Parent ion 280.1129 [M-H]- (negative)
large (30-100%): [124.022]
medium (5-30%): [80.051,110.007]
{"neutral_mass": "281.1198", "formula": "C13H19N3O2S", "fragments": "124.022 C6H6NS-; 110.007 C5H4NS-; 80.051 C5H6N-", "name": "N-[2-(5-ethyl-1,3-thiazol-2-yl)ethyl]-1-methyl-5-oxopyrrolidine-2-carboxamide", "smiles": "CCc1cnc(CCNC(=O)C2CCC(=O)N2C)s1", "instrument": "Bruker timsTOF Pro 2", "collision_energy": "60 eV", "ccs": "168.7"}
